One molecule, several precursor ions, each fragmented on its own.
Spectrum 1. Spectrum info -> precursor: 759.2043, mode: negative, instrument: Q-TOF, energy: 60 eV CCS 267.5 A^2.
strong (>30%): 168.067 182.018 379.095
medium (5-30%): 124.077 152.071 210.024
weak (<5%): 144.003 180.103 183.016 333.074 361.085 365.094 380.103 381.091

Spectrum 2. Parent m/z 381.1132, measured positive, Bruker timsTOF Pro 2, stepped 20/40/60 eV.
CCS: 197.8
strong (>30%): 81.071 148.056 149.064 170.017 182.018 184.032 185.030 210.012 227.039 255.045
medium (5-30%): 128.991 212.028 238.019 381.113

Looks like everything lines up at 380.1058 from 759.2043 as [2M-H]-; 380.1059 from 381.1132 as [M+H]+ neutral.
Q: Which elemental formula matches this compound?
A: C17H18ClFN4O3
Q: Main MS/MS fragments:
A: from the [2M-H]- precursor, 210.024 C9H6ClFN3-; 168.067 C8H10NO3-; 152.071 C8H10NO2-; 124.077 C7H10NO-
Q: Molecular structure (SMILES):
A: Cc1c(C(=O)NC2CCC(C(=O)O)CC2)nnn1-c1ccc(F)c(Cl)c1
